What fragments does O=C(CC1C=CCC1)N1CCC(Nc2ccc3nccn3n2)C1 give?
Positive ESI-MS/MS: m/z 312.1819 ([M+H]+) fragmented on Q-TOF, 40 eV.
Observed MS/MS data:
312.1821 (37, C17H22N5O+), 230.1045 (4, C11H12N5O+), 204.1252 (55, C10H14N5+), 202.1096 (21, C10H12N5+), 187.0988 (14, C10H11N4+), 185.0830 (4, C10H9N4+), 178.1235 (6, C11H16NO+), 176.0943 (9, C8H10N5+), 175.0967 (10, C9H11N4+), 173.0830 (21, C9H9N4+), 161.0834 (12, C8H9N4+), 160.0785 (3), 159.0683 (8, C8H7N4+), 135.0675 (100, C6H7N4+), 134.0601 (21, C8H8NO+), 120.0563 (10, C6H6N3+), 119.0487 (3, C8H7O+), 112.0765 (3, C6H10NO+), 108.0555 (3), 96.0451 (18, C5H6NO+)
CCS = 181.6
